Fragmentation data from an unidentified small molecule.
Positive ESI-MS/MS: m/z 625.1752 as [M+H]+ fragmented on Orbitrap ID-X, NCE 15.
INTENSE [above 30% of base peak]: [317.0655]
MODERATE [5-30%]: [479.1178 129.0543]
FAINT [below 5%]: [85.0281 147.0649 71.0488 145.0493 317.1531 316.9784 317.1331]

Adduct [M+H]+ -> M = 625.1752 - 1.0073 = 624.1679 Da
522 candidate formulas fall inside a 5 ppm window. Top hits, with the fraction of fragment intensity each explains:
C27H27F3N4O10 0.0 ppm, 100%
C33H28N4O7S +0.1 ppm, 100%
C33H34ClO8P -0.1 ppm, 100%
C31H22F2N8O5 -0.3 ppm, 100%
C28H32O16 -1.8 ppm, 100%
Coverage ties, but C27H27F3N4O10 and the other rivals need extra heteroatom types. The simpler C28H32O16 is right (-1.8 ppm; RDBE 13).
Key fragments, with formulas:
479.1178 C22H23O12+, loss of an anhydro-deoxyhexose (C6H10O4)
317.0655 C16H13O7+, loss of C12H20O9
147.0649 C6H11O4+, loss of C22H22O12
129.0543 C6H9O3+, loss of C22H24O13
85.0281 C4H5O2+, loss of C24H28O14
Fragment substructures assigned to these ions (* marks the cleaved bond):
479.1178 *OCC1OC(Oc2c(-c3ccc(O)c(OC)c3)oc3cc(O)cc(O)c3c2=O)C(O)C(O)C1O
317.0655 *Oc1c(-c2ccc(O)c(OC)c2)oc2cc(O)cc(O)c2c1=O
147.0649 *C1OC(C)C(O)C(O)C1O
85.0281 *C(C)C(O)C(*)O
Ontology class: Flavonoids / Flavonoid glycosides
What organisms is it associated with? Calendula officinalis, Ginkgo biloba, Artemisia capillaris, among others
Taken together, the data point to COc1cc(-c2oc3cc(O)cc(O)c3c(=O)c2OC2OC(COC3OC(C)C(O)C(O)C3O)C(O)C(O)C2O)ccc1O (C28H32O16).
